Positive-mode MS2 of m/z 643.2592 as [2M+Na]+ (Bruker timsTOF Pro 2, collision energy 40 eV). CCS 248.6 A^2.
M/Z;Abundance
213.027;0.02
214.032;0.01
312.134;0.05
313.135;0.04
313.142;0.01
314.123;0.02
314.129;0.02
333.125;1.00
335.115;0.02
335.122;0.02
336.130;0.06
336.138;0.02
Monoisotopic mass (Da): 310.1351
Molecular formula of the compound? C15H22N2O3S
Determine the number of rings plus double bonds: 6
What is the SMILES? Cc1occc1CNC(=O)C1CSCN1C(=O)C(C)(C)C
